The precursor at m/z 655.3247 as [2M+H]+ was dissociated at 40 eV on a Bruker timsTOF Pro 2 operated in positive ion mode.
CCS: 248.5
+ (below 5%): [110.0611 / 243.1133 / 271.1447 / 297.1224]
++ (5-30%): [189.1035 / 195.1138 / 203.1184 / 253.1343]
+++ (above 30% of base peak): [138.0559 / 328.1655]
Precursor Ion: C36H43N6O6+
Fragments: 328.1655 C18H22N3O3+; 203.1184 C12H15N2O+; 138.0559 C7H8NO2+
Formula: C18H21N3O3
Rdbe: 10
Groups: amide, lactam, tertiary amine, benzene ring, furan
Smiles: CNC(=O)c1ccc(CN(C)C2CCN(c3ccccc3)C2=O)o1
